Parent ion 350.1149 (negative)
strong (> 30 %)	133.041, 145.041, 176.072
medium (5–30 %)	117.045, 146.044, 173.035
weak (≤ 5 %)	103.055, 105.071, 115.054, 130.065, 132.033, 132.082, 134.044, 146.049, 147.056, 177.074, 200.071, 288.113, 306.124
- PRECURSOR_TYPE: [M-H]-
- Neutral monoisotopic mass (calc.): 351.1219
- Candidate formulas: C19H17N3O4 (+0.8 ppm), C14H20F3N3O2S (-1.9 ppm), C9H18ClF4N7O (+6.9 ppm), C14H20ClF6N (+9.5 ppm), C14H15F2N7O2 (-9.5 ppm); 78 CHNOPSFCl formulas within 10 ppm
- Identify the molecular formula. C19H17N3O4
- Exercise: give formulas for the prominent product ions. 176.072 C10H10NO2-, 145.041 C8H5N2O-, 133.041 C7H5N2O-
- Propose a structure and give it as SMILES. c1cccc2[nH]c(=O)n(CC(=O)N3Cc4ccccc4CC3C(=O)O)c12
- Instrument: Bruker timsTOF Pro 2
- Energy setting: 40 eV
- CCS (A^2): 183.8
